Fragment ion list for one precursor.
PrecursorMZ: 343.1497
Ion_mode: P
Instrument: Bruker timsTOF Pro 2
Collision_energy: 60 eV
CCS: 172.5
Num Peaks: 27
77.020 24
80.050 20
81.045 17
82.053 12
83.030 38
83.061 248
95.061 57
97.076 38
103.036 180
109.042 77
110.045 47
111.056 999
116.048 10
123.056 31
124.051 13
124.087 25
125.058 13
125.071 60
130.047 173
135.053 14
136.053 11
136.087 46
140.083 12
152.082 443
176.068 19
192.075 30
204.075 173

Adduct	[M+H]+
Fragments	152.082 C7H10N3O+, 111.056 C5H7N2O+, 83.061 C4H7N2+
Formula	C14H17F3N6O
Rdbe	8
Groups	aniline nitrogen; trifluoromethyl
Smiles	c12nnc(CN(C)c3nccn(C)c3=O)n1CC(C(F)(F)F)CC2
